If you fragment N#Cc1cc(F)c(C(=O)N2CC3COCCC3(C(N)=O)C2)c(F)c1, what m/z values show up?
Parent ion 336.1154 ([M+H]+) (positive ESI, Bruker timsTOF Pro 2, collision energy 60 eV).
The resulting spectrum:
166.011   100
138.015   20
88.018   8
91.054   5
111.003   2
